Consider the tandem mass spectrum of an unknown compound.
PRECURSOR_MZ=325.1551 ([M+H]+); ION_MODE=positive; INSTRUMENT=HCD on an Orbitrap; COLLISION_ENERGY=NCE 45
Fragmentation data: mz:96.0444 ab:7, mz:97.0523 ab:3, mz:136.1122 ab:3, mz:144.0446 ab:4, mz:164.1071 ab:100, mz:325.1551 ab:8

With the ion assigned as [M+H]+, the free molecule has mass 325.1551 - 1.0073 = 324.1478.
There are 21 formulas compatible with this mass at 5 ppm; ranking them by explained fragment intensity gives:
C12H20N8OS -0.8 ppm, 100%
C19H20N2O3 +1.3 ppm, 100%
C16H21FN2O4 -2.2 ppm, 100%
C14H21ClN6O +4.0 ppm, 100%
C13H21N6O2P +4.5 ppm, 100%
Candidate C19H20N2O3 preferred (+1.3 ppm, RDBE 11); candidates such as C12H20N8OS achieve the same coverage only with more heteroatom kinds.
Diagnostic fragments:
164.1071 C10H14NO+, loss of C9H7NO2
144.0446 C9H6NO+, loss of C10H15NO2
97.0523 C5H7NO+, loss of C14H14NO2
96.0444 C5H6NO+, loss of C14H15NO2
Suggested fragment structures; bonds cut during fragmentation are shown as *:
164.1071 *C1CC2CC3CC(C1)N2CC3=O
144.0446 *C(=O)c1c[nH]c2ccccc12
The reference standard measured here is dolasetron, C19H20N2O3, O=C1CN2C3CC(OC(=O)c4c[nH]c5ccccc45)CC2CC1C3.
